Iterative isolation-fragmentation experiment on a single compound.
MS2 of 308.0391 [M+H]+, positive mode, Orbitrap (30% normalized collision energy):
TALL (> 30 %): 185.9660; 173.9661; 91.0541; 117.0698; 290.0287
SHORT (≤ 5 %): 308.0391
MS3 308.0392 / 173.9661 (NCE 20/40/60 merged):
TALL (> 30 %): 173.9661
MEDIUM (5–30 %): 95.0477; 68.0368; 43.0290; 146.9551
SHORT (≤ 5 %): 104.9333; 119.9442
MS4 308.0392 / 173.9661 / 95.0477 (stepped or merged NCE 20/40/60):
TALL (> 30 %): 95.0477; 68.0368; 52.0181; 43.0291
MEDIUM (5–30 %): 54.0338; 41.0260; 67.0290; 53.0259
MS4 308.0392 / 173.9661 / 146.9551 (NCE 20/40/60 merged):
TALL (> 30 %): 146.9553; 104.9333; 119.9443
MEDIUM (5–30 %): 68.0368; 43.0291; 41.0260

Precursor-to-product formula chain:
C13H15BrN3O+, minus C9H10O gives C4H5BrN3+, minus Br gives C4H5N3+
C13H15BrN3O+, minus C9H10O gives C4H5BrN3+, minus CHN gives C3H4BrN2+
FORMULA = C13H14BrN3O
SMILES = c1ccc(CC(O)CNc2ncc(Br)cn2)cc1
NAME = 1-[(5-Bromopyrimidin-2-yl)amino]-3-phenylpropan-2-ol
